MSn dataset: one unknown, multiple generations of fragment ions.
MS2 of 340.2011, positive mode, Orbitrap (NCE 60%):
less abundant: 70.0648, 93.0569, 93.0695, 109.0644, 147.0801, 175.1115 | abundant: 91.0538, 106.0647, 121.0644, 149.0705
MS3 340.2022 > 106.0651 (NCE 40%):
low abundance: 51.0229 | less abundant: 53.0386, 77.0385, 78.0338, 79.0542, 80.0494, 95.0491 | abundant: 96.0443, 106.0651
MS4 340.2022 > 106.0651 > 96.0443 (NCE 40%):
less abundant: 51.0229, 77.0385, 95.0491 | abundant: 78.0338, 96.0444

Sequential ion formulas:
C20H26N3O2+ -(C13H18N2O2)-> C7H8N+
1. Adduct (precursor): [M+H]+
2. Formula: C20H25N3O2
3. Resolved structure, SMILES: COc1ccccc1CC1CCCN1C(=O)NCCc1cccnc1
